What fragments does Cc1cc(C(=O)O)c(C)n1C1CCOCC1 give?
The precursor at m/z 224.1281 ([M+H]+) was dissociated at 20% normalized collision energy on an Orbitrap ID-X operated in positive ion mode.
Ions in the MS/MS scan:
224.1281 <100>
180.1383 <96>
96.0806 <56>
108.0806 <42>
140.0706 <22>
67.0541 <21>
122.0599 <16>
85.0646 <14>
